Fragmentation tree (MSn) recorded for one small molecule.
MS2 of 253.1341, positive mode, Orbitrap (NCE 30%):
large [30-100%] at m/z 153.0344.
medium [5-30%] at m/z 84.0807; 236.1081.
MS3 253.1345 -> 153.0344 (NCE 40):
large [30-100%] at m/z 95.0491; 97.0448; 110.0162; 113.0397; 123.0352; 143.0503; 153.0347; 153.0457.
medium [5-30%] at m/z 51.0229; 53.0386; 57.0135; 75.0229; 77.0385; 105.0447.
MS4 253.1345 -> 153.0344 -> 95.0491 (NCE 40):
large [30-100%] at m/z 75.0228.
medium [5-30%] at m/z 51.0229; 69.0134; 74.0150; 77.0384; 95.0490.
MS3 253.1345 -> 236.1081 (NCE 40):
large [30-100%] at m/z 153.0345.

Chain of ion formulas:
C13H18FN2O2+ -(C5H12N2)-> C8H6FO2+
C13H18FN2O2+ -(H3N)-> C13H15FNO2+
ADDUCT: [M+H]+
FORMULA: C13H17FN2O2
SMILES: COc1ccc(C(=O)NCC2(CN)CC2)cc1F
